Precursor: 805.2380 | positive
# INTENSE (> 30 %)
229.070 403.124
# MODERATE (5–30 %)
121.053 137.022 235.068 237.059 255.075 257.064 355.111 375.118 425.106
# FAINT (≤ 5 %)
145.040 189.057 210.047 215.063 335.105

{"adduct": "[2M+H]+", "neutral_mass": "402.1164", "formula": "C17H13F3N8O", "rdbe": "14", "name": "3-phenyl-5-(1-{[1,2,3,4]tetrazolo[1,5-a]pyrazin-8-yl}-3-(trifluoromethyl)pyrrolidin-3-yl)-1,2,4-oxadiazole", "smiles": "FC(F)(F)C1(c2nc(-c3ccccc3)no2)CCN(c2nccn3nnnc23)C1", "instrument": "Bruker timsTOF Pro 2", "collision_energy": "40 eV", "ccs": "248.1"}
